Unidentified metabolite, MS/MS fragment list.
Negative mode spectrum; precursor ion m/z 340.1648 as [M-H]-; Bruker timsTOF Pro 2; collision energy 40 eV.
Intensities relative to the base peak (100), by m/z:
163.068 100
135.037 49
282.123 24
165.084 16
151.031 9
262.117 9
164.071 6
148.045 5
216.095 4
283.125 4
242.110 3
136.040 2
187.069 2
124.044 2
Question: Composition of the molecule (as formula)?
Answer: C17H22F3N3O
Question: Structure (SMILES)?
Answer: N(C(=O)C1CCN(CC(F)F)CC1)c1ccc(F)cc1NC1CC1
